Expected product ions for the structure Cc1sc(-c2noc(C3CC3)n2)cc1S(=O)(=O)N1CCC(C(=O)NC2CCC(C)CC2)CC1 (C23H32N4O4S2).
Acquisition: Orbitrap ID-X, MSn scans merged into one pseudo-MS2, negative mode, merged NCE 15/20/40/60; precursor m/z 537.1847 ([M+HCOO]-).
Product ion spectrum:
```text
• 44.9976: 1000
• 109.0401: 100 <C5H5N2O->
• 136.0101: 156 <C6H4N2S->
• 137.0181: 39 <C6H5N2S->
• 199.9721: 26 <C6H4N2O2S2->
• 223.1807: 28 <C13H23N2O->
• 423.1527: 64 <C19H27N4O3S2->
• 537.1830: 45
```
